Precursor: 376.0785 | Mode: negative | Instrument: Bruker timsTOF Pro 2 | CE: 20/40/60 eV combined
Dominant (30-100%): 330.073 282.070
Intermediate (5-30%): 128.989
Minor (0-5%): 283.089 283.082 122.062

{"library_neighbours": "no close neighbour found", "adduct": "[M+HCOO]-", "candidate_formulas": "C7H14F5N3O6 (+0.1 ppm), C15H19ClFNO2S (-1.8 ppm), C10H14ClN7O4 (+2.2 ppm), C13H12F3N3O4 (+7.0 ppm); 76 CHNOPSFCl formulas within 10 ppm", "formula": "C15H19ClFNO2S", "precursor_ion": "C16H20ClFNO4S-", "fragments": "330.073 C15H18ClFNO2S-; 282.070 C14H14ClFNO2-; 128.989 C6H3ClF-", "smiles": "c1(F)cc(C2OCCC2NC(=O)CC(C)SC)ccc1Cl"}
